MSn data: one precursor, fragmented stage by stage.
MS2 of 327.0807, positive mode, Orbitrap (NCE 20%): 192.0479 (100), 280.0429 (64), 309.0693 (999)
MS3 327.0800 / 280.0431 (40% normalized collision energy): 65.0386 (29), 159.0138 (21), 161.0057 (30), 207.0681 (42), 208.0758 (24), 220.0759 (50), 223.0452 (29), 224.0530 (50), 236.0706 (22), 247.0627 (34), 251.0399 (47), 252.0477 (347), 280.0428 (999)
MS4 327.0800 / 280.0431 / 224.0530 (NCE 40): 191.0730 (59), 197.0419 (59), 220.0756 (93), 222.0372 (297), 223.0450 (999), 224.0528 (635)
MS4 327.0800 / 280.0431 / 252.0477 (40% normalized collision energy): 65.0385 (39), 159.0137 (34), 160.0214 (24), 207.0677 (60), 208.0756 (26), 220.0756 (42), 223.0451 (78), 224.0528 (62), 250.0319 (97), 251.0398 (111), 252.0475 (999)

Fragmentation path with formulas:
C17H15N2O3S+, minus CH5NO gives C16H10NO2S+, minus C2O2 gives C14H10NS+
C17H15N2O3S+, minus CH5NO gives C16H10NO2S+, minus CO gives C15H10NOS+
{"adduct": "[M+H]+", "formula": "C17H14N2O3S", "smiles": "OC(CNc1nc2ccccc2o1)c1ccc(-c2ccco2)s1"}
